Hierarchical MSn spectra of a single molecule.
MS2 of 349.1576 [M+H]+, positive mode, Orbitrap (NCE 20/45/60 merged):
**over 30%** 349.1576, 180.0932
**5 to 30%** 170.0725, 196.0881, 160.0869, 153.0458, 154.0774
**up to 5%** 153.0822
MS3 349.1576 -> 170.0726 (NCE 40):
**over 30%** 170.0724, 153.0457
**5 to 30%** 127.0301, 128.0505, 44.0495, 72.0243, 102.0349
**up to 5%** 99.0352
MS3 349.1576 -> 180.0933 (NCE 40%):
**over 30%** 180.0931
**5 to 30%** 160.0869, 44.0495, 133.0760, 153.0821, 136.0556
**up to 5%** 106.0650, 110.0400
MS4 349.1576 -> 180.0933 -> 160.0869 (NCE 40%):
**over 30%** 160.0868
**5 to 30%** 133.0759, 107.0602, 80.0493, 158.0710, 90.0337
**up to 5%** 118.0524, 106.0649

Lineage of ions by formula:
C16H19F2N6O+ -(C9H10FN3)-> C7H9FN3O+
C16H19F2N6O+ -(C7H8FN3O)-> C9H11FN3+ -(FH)-> C9H10N3+
So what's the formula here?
C16H18F2N6O
Structural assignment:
Cc1nc(N2CCN(c3ncnc(C4CC4)c3F)CC2)[nH]c(=O)c1F
